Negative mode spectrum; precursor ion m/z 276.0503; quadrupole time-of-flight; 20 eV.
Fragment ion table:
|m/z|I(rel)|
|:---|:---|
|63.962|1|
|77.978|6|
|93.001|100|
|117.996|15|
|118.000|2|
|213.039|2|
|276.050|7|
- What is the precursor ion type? [M-H]-
- Neutral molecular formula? C11H13F2NO3S
- Can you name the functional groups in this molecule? amide, benzene ring, aryl fluoride
- Give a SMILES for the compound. CC(NC(=O)CS(C)(=O)=O)c1ccc(F)cc1F
